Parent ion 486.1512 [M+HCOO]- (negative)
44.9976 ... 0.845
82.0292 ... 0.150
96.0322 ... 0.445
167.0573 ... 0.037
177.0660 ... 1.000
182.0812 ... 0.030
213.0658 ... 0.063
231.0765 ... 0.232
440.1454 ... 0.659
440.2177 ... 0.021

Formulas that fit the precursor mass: C16H29F5NO3PS (+0.9 ppm), C22H23N3O7 (-1.4 ppm), C14H26F2N7O3PS (+1.5 ppm), C14H28Cl2F3N5O3 (+2.0 ppm); 103 CHNOPSFCl formulas within 5 ppm
Q: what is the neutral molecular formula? C22H23N3O7
Fragment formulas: 440.1454 C22H22N3O7-; 231.0765 C12H11N2O3-; 96.0322 C4H4N2O-; 82.0292 C4H4NO-
Name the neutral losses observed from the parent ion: CH2O2 (formic acid from the adduct) to 440.1454
Which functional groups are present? amide; lactam; methoxy; benzene ring
Best-matching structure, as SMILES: COc1cc(NC(=O)C2C3C=CC4(CN(c5cc(C)on5)C(=O)C24)O3)cc(OC)c1OC
Which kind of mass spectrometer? Orbitrap ID-X
CE: 15% (normalized)
